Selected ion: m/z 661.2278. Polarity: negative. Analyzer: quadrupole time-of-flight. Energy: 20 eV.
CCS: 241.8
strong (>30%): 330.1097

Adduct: [2M-H]-
Formula: C16H17N3O5
Fragments: 330.1097 C16H16N3O5-
